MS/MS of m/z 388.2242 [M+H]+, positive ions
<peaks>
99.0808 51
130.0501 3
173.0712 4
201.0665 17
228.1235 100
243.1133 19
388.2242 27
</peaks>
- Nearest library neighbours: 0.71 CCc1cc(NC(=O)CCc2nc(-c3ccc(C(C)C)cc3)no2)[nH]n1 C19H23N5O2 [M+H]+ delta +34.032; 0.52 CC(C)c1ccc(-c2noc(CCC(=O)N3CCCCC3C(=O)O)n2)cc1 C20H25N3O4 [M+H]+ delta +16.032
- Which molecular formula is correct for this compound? C21H29N3O4
- Main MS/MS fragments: 243.1133 C14H15N2O2+; 201.0665 C11H9N2O2+; 173.0712 C10H9N2O+; 99.0808 C6H11O+
- Annotated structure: CON(CC1CCOCC1)C(=O)CCc1nc(-c2ccc(C(C)C)cc2)no1
- Name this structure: N-methoxy-N-[(oxan-4-yl)methyl]-3-{3-[4-(propan-2-yl)phenyl]-1,2,4-oxadiazol-5-yl}propanamide
- Which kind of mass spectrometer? Bruker timsTOF Pro 2
- Energy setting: 20 eV
- Collision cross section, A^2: 202.7
